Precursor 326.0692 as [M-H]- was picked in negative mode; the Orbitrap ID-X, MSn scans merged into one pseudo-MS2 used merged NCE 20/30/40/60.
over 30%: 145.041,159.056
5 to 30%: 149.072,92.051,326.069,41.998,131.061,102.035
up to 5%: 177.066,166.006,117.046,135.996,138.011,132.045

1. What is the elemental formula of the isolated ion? C17H13ClN3O2-
2. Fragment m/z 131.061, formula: C8H7N2-
3. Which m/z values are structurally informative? 41.998 = cyanate
4. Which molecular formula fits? C17H14ClN3O2
5. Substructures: amide, benzene ring, pyrimidine, aryl chloride
6. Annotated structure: O=C(Cn1cnc2ccccc2c1=O)NCc1ccc(Cl)cc1
